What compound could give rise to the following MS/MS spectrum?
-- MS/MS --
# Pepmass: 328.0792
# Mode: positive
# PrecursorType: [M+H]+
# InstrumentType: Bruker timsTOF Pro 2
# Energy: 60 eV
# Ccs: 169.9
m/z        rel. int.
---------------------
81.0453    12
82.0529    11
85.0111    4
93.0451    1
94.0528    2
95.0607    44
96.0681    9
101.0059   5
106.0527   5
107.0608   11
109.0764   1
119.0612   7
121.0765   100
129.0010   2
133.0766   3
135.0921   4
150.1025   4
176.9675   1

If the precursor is [M+H]+, then M = 328.0792 - 1.0073 = 327.0719 Da.
Within 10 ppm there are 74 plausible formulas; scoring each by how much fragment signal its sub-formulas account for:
C13H15ClFN5S -0.5 ppm, 100%
C11H11F2N7OS +1.6 ppm, 100%
C8H12F3N7O2S -1.8 ppm, 100%
C13H17N3O3S2 +2.4 ppm, 100%
Parsimony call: C13H17N3O3S2 (+2.4 ppm, RDBE 7) beats C13H15ClFN5S, which covers the fragments equally but needs more heteroatom kinds.
Interpreting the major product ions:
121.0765 C7H9N2+, loss of C6H9NO3S2
107.0608 C6H7N2+, loss of C7H11NO3S2
95.0607 C5H7N2+, loss of C8H11NO3S2
82.0529 C4H6N2+, loss of C9H12NO3S2
81.0453 C4H5N2+, loss of C9H13NO3S2
Cleavage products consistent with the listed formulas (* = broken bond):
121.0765 *C1CCc2nccn2C1
107.0608 *CCc1nccn1C*
Final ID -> COc1ccsc1S(=O)(=O)NCC1CCc2nccn2C1 | C13H17N3O3S2
